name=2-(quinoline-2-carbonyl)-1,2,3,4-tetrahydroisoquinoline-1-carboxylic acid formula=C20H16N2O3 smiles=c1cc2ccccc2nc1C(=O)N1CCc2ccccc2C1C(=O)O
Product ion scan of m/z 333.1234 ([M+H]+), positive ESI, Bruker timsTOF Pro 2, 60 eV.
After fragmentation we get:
77.038 <4> 101.039 <10> 105.070 <3> 117.058 <3> 128.050 <100> 132.081 <7>
CCS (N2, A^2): 175.9
